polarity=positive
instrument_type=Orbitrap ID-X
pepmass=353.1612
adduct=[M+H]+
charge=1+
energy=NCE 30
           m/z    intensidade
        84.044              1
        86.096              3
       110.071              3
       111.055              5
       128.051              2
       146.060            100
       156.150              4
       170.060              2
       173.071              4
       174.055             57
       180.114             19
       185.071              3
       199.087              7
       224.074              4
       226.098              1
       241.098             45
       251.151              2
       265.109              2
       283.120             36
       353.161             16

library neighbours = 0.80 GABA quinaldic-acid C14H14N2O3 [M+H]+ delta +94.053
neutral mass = 352.1535
formula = C19H20N4O3
smiles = c1cc2ccccc2nc1C(=O)N1CCOC(c2noc(C(C)C)n2)C1
